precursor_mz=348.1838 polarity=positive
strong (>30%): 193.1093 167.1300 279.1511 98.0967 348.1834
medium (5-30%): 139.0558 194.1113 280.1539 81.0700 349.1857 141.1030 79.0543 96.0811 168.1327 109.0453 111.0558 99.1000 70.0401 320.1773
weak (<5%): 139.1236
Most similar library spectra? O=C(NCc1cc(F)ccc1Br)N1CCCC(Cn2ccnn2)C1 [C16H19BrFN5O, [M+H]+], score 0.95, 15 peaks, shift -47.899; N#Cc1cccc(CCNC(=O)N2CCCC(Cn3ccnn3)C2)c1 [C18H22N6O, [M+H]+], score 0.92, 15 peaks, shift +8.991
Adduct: [M+H]+
Which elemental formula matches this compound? C17H22FN5O2
Formula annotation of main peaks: 279.1511 C15H20FN2O2+; 141.1030 C7H13N2O+; 139.0558 C8H8FO+; 98.0967 C6H12N+; 81.0700 C6H9+
Substructure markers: 109.0453 = fluorobenzyl
Predicted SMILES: COc1cc(F)cc(CNC(=O)N2CCCC(Cn3ccnn3)C2)c1
Substance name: N-[(3-fluoro-5-methoxyphenyl)methyl]-3-[(1H-1,2,3-triazol-1-yl)methyl]piperidine-1-carboxamide
Which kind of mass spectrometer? Bruker timsTOF Pro 2
Energy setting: stepped 20/40/60 eV
CCS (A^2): 181.4
